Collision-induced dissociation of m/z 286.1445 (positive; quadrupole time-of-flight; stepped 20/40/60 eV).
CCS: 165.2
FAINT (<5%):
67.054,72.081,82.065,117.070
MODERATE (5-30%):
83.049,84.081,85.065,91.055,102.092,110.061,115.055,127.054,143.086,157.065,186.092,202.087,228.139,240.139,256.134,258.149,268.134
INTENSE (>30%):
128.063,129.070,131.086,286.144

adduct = [M+H]+
precursor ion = C17H20NO3+
neutral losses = CO (carbon monoxide) to 258.149
formula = C17H19NO3
groups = imide, benzene ring
name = 1'-[(oxolan-3-yl)methyl]-2,3-dihydrospiro[indene-1,3'-pyrrolidine]-2',5'-dione
smiles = O=C1CC2(CCc3ccccc32)C(=O)N1CC1CCOC1
